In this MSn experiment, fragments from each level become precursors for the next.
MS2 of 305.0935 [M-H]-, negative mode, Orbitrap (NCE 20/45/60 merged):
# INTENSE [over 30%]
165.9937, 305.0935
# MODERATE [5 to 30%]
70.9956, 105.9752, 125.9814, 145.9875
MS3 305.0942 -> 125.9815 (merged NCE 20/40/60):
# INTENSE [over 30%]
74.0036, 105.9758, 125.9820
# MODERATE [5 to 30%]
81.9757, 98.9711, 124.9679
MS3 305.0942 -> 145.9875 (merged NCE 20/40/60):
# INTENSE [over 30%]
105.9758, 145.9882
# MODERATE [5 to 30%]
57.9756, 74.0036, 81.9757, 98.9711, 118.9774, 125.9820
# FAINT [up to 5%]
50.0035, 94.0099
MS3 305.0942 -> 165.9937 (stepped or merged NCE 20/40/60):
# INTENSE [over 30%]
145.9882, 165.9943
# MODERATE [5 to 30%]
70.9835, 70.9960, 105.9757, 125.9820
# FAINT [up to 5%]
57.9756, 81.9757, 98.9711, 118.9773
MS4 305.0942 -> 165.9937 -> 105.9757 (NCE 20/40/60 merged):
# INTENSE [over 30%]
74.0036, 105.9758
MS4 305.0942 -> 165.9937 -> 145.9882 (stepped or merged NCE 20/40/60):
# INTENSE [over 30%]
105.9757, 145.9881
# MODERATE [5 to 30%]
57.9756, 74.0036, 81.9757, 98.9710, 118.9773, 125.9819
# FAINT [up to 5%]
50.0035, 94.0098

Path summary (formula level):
C13H16F3N2OS- -(C8H15F2NO)-> C5HFNS-
C13H16F3N2OS- -(C8H14FNO)-> C5H2F2NS-
C13H16F3N2OS- -(C8H13NO)-> C5H3F3NS- -(F3H3)-> C5NS-
C13H16F3N2OS- -(C8H13NO)-> C5H3F3NS- -(FH)-> C5H2F2NS-
1. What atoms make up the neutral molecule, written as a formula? C13H17F3N2OS
2. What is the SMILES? CCC1(CNC(=O)Cc2nc(C(F)(F)F)cs2)CCC1
